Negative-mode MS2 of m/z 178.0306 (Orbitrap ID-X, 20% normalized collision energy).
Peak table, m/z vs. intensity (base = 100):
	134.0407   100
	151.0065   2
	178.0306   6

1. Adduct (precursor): [M-H]-
2. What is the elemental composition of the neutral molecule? C9H6FNO2
3. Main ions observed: 134.0407 C8H5FN-
4. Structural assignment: O=C(O)c1cc2c(F)cccc2[nH]1
